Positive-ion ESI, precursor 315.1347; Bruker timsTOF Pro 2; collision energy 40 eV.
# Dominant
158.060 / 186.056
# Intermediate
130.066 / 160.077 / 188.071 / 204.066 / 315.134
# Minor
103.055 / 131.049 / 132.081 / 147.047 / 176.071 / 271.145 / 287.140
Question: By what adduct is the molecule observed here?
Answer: [M+H]+
Question: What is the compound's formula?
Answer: C17H18N2O4
Question: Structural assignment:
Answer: Cc1nc(-c2ccco2)ccc1C(=O)N1CCCCC1C(=O)O
Question: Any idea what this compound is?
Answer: 1-[6-(furan-2-yl)-2-methylpyridine-3-carbonyl]piperidine-2-carboxylic acid
